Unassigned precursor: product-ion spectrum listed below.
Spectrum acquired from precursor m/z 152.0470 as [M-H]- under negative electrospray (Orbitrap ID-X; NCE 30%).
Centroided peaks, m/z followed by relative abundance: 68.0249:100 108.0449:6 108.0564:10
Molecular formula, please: C6H7N3O2. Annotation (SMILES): O=C(O)C1(n2nccn2)CC1.
